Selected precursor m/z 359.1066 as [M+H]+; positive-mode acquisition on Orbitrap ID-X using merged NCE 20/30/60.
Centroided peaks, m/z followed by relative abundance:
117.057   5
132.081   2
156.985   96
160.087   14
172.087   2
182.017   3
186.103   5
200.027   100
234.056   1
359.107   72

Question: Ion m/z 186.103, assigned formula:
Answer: C11H12N3+
Question: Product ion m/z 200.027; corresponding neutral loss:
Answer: C9H9N3
Question: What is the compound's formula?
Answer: C18H16ClFN4O
Question: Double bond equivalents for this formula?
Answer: 12
Question: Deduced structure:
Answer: N(CCn1nc(-c2cccnc2)cc1C)C(=O)c1c(F)cccc1Cl
